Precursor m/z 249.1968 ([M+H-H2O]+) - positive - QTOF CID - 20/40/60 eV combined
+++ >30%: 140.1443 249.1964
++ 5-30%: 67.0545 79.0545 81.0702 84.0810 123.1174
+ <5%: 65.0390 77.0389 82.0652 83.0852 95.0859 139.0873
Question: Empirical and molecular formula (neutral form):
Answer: C15H26N2O2
Question: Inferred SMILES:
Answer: O=C(NCC1(CO)CC1)NC1CC1C1CCCCC1
